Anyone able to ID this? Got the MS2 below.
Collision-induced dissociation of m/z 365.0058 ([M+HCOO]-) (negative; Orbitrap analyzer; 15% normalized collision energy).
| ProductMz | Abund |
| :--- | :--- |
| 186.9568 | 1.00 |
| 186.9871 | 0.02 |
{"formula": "C10H10Cl2N4O4", "groups": "alcohol, imidazole, pyrimidine, aryl chloride", "smiles": "OCC1OC(n2cnc3c(Cl)nc(Cl)nc32)C(O)C1O", "name": "2,6-Dichloropurine riboside"}
